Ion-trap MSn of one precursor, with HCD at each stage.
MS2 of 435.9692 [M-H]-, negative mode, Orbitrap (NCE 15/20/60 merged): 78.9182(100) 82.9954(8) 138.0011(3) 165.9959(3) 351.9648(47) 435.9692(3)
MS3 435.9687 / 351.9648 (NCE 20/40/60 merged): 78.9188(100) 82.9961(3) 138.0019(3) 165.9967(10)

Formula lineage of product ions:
C18H15BrNO3S2-, minus C4H4S gives C14H11BrNO3S-
Determine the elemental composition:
C18H16BrNO3S2
Inferred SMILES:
COc1ccc(Br)c(C(=O)NCC(O)(c2ccsc2)c2cccs2)c1
